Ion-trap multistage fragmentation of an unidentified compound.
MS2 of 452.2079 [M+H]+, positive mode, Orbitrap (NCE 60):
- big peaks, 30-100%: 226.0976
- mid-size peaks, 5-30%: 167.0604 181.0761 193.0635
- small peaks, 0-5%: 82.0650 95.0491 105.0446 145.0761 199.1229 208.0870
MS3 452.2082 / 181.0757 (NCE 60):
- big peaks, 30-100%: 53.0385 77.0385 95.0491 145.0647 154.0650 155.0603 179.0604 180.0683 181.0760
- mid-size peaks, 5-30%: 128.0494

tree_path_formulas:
C27H26N5O2+, minus C15H17N3O2 gives C12H9N2+
{"formula": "C27H25N5O2", "smiles": "c1cc(C(=O)N2CCC(C3C(=O)Nc4ccccc43)CC2)nc2c1c(C)nn2-c1ccccc1"}
